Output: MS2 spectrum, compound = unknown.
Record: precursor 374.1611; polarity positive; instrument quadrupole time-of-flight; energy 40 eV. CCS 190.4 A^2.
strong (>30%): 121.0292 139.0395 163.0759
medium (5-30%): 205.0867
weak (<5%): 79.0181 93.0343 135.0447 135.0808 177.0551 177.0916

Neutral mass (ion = [M+H]+): 374.1611 - 1.0073 = 373.1538 Da.
Of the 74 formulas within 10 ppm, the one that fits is C20H23NO6 (+3.4 ppm, RDBE 10).
The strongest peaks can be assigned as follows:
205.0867 C12H13O3+, loss of C8H11NO3
163.0759 C10H11O2+, loss of C10H13NO4
139.0395 C7H7O3+, loss of C13H17NO3
135.0447 C8H7O2+, loss of C12H17NO4
121.0292 C7H5O2+, loss of C13H19NO4
ID: Cc1oc(CN(C)C(=O)CCc2ccc3c(c2)OCCCO3)cc1C(=O)O  FORMULA: C20H23NO6
